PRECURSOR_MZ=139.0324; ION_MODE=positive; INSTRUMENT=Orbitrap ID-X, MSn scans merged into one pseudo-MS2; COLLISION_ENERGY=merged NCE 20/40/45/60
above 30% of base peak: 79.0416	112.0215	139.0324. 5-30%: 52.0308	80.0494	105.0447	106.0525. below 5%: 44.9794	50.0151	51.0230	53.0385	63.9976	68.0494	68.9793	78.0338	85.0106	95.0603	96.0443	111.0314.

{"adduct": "[M+H]+", "candidate_formulas": "C6H6N2S (-0.3 ppm), C5H8ClFO (+2.6 ppm), C4H8FO2P (+3.8 ppm)", "formula": "C6H6N2S", "fragments": "80.0494 C5H6N+, 79.0416 C5H5N+", "name": "Thioisonicotinamide", "smiles": "NC(=S)c1ccncc1"}
